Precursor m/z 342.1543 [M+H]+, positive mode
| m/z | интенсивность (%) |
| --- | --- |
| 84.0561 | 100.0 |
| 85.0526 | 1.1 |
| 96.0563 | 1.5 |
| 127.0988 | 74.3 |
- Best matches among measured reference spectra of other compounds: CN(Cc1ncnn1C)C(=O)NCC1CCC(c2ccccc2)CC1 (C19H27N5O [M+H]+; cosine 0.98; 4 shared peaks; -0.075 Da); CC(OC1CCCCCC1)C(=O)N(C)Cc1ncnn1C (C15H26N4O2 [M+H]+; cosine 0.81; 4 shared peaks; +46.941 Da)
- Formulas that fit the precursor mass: C15H18F3N5O (+2.0 ppm), C14H23ClF3N3O (-3.4 ppm), C15H23F4NOS (+9.9 ppm); 43 CHNOPSFCl formulas within 10 ppm
- Formula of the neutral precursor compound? C15H18F3N5O
- Report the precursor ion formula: C15H19F3N5O+
- Predicted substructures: urea; benzene ring; trifluoromethyl
- Chemical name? 3-methyl-3-[(1-methyl-1H-1,2,4-triazol-5-yl)methyl]-1-{2-[4-(trifluoromethyl)phenyl]ethyl}urea
- Give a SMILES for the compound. CN(Cc1ncnn1C)C(=O)NCCc1ccc(C(F)(F)F)cc1
- Which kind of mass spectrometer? Bruker timsTOF Pro 2
- CE: 20/40/60 eV combined
- CCS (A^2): 169.0
